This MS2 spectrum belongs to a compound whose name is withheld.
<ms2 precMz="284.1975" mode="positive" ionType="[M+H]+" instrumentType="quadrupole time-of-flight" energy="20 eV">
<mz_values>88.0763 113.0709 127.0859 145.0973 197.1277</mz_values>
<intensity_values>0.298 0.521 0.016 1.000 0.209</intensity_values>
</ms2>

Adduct [M+H]+ -> M = 284.1975 - 1.0073 = 283.1902 Da
At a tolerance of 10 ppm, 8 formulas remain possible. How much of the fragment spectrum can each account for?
C14H25N3O3 +2.2 ppm, 100%
C8H26N7O2P +5.9 ppm, 75%
C12H22FN7 -6.5 ppm, 41%
C14H25N3O3 accounts for the largest share of fragment intensity and is selected (+2.2 ppm, RDBE 4).
Main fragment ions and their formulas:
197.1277 C10H17N2O2+, loss of C4H9NO
145.0973 C6H13N2O2+, loss of C8H13NO
113.0709 C5H9N2O+, loss of C9H17NO2
88.0763 C4H10NO+, loss of C10H16N2O2
Everything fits COCCN1CN(C(=O)NC2CCCC(C)C2)CC1=O, a C14H25N3O3 molecule.
